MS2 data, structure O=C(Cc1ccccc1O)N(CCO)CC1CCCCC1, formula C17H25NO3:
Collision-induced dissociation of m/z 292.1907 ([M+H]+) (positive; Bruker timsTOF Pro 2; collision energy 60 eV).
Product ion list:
Tall (> 30 %): 77.0387 [C6H5+] 79.0542 [C6H7+] 107.0494 [C7H7O+]
CCS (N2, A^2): 170.7
